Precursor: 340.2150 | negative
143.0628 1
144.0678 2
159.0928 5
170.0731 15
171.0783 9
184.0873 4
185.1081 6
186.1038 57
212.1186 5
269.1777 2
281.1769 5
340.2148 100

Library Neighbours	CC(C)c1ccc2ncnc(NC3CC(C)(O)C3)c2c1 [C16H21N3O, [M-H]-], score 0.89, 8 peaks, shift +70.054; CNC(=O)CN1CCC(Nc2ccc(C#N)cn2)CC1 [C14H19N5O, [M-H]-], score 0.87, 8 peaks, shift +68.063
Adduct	[M-H]-
Formula	C19H27N5O
Fragments	281.1769 C17H21N4-; 212.1186 C13H14N3-; 186.1038 C11H12N3-; 185.1081 C12H13N2-; 184.0873 C11H10N3-; 170.0731 C10H8N3-; 159.0928 C10H11N2-
Name	N-methyl-2-(4-{[6-(propan-2-yl)quinazolin-4-yl]amino}piperidin-1-yl)acetamide
Smiles	CNC(=O)CN1CCC(Nc2ncnc3ccc(C(C)C)cc23)CC1
Instrument	Bruker timsTOF Pro 2
Collision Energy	stepped 20/40/60 eV
Ccs	196.6
